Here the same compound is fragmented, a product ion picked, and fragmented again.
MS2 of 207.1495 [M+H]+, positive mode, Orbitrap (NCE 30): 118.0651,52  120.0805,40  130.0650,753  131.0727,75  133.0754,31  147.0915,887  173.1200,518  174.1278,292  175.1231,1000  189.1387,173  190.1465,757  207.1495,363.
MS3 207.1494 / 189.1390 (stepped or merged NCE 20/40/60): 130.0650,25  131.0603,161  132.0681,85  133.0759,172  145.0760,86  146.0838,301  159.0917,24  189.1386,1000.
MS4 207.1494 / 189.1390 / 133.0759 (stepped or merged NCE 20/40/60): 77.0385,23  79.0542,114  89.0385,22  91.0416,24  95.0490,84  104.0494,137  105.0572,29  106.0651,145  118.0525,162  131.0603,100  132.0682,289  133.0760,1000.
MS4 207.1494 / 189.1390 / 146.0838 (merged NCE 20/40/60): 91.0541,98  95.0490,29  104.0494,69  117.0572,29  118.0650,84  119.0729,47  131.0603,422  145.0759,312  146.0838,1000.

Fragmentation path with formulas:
C12H19N2O+, minus H2O gives C12H17N2+, minus C4H8 gives C8H9N2+
C12H19N2O+, minus H2O gives C12H17N2+, minus C3H7 gives C9H10N2+
{"formula": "C12H18N2O", "smiles": "CCCCc1ccc(N=CNO)c(C)c1"}
